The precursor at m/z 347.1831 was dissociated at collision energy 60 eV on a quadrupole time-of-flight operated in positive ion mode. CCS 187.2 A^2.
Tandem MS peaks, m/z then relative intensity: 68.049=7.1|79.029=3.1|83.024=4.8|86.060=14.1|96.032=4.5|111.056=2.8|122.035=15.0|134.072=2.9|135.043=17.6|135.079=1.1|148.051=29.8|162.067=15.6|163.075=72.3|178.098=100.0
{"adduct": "[M+H]+", "formula": "C16H22N6O3", "name": "(2R,4S)-N-(6-tert-butylpyridazin-3-yl)-4-hydroxy-2-(3-methyl-1,2,4-oxadiazol-5-yl)pyrrolidine-1-carboxamide", "smiles": "Cc1noc(C2CC(O)CN2C(=O)Nc2ccc(C(C)(C)C)nn2)n1"}
